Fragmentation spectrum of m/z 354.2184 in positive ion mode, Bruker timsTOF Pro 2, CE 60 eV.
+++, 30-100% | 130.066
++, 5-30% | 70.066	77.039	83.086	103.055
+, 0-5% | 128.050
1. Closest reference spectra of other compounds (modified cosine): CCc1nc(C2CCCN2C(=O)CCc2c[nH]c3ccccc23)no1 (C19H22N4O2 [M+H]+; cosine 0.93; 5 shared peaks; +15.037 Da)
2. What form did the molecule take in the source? [M+H]+
3. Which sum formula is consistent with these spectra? C21H27N3O2
4. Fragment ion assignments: 130.066 C9H8N+; 77.039 C6H5+; 70.066 C4H8N+
5. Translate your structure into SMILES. O=C(NCc1cc2ccccc2[nH]1)C1CCCN1C(=O)C1CCCCC1
